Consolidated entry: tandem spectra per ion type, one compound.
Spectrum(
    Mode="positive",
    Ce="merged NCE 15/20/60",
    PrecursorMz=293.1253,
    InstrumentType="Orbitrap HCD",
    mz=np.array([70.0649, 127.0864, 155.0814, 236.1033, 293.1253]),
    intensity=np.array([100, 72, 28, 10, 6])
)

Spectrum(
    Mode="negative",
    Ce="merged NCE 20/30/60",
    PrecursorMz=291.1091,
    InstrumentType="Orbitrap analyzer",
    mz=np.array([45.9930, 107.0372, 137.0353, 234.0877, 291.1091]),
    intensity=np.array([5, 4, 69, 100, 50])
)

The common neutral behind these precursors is 292.1180 from 293.1253 as [M+H]+, 292.1164 from 291.1091 as [M-H]-.
FORMULA: C13H16N4O4
FRAGMENTS: from the [M-H]- precursor, 234.0877 C11H12N3O3-, 137.0353 C6H5N2O2-, 45.9930 NO2-
SMILES: NCC(=O)N1CCCC1C(=O)Nc1ccc([N+](=O)[O-])cc1
